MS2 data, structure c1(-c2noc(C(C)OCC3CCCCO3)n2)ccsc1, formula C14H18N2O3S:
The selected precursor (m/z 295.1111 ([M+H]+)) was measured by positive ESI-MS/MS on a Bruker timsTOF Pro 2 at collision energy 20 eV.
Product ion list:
# High, > 30 %
81.0705 [C6H9+]; 99.0811 [C6H11O+]
# Mid, 5–30 %
143.1070 [C8H15O2+]; 179.0278 [C8H7N2OS+]; 295.1119 [C14H19N2O3S+]
# Low, ≤ 5 %
79.0548 [C6H7+]; 97.0653 [C6H9O+]; 137.0175 [C6H5N2S+]; 223.0904 [C11H15N2OS+]
